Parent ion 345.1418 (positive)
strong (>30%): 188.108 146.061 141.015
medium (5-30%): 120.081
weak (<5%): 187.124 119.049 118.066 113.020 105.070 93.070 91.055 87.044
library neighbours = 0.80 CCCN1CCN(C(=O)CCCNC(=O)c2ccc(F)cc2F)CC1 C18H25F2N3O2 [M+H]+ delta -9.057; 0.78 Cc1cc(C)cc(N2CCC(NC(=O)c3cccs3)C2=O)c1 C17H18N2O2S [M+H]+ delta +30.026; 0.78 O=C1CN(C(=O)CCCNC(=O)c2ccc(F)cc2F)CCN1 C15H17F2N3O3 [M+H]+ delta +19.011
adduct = [M+H]+
neutral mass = 344.1336
formula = C19H18F2N2O2
precursor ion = C19H19F2N2O2+
smiles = O=C(NCCCC(=O)N1Cc2ccccc2C1)c1c(F)cccc1F
instrument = Bruker timsTOF Pro 2
collision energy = 40 eV
ccs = 180.6
